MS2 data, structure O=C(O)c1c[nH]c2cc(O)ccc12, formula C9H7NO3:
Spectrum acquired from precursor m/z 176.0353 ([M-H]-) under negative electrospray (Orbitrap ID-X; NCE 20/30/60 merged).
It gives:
{"peaks": [[104.0505,4.4,"C7H6N-"],[131.0374,29.2,"C8H5NO-"],[132.0454,100.0,"C8H6NO-"],[176.0351,15.8,"C9H6NO3-"]]}
